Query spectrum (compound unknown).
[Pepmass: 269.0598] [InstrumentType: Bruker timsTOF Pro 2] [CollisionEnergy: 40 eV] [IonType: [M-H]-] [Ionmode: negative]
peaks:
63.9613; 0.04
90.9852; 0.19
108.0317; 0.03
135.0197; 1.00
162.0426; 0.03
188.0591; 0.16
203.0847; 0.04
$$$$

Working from [M-H]-: M = 269.0598 + 1.0073 = 270.0671 Da.
Elemental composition C11H14N2O4S (-1.3 ppm, RDBE 6), picked from 38 formulas within 10 ppm.
Working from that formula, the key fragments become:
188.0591 C10H8N2O2-, loss of CH5O2S
135.0197 C6H3N2O2-, loss of C5H10O2S
90.9852 C2H3O2S-, loss of C9H10N2O2
63.9613 O2S-, loss of C11H13N2O2
Structural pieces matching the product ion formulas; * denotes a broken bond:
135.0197 *Oc1ccc(NC(*)=O)cn1
Hence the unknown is COc1ccc(NC(=O)C2CCS(=O)(=O)C2)cn1, corresponding to C11H14N2O4S.
